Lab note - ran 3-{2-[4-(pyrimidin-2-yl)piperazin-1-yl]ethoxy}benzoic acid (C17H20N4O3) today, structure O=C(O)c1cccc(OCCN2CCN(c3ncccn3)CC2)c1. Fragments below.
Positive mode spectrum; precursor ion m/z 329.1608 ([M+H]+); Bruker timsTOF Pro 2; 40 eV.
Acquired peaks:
Faint [0-5%]:
70.066 [C4H8N+] 79.030 [C4H3N2+] 80.050 [C5H6N+] 121.065 [C8H9O+] 133.064 [C9H9O+] 150.103 [C8H12N3+] 162.091 [C10H12NO+] 172.076 [C11H10NO+]
Moderate [5-30%]:
95.061 [C5H7N2+] 96.057 [C4H6N3+] 148.087 [C8H10N3+] 190.087 [C11H12NO2+] 208.098 [C11H14NO3+]
Intense [30-100%]:
122.072 [C6H8N3+]
CCS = 183.5
